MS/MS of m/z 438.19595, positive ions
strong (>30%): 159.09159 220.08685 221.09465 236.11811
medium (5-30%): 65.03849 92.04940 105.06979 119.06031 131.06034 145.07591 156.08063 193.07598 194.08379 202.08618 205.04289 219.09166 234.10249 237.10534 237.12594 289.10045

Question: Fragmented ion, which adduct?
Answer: [M+H]+
Question: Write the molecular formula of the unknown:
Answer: C23H27N5O2S
Question: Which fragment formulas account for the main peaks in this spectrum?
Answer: 236.11811 C15H14N3+; 159.09159 C10H11N2+; 156.08063 C11H10N+; 145.07591 C9H9N2+; 131.06034 C8H7N2+; 119.06031 C7H7N2+; 105.06979 C8H9+; 92.04940 C6H6N+
Question: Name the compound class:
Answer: Benzenoids > Benzene and substituted derivatives > Sulfanilides
Question: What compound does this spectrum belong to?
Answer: 1-ETHYL-N-{3-[2-(1-PROPYL-1H-1,3-BENZODIAZOL-2-YL)ETHYL]PHENYL}-1H-PYRAZOLE-4-SULFONAMIDE
Question: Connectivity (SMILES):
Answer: c1ccc(CCc2nc3ccccc3n2CCC)cc1NS(=O)(=O)c1cnn(CC)c1
Question: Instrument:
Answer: Orbitrap ID-X, MSn scans merged into one pseudo-MS2
Question: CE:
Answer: stepped or merged NCE 20/40/45/60
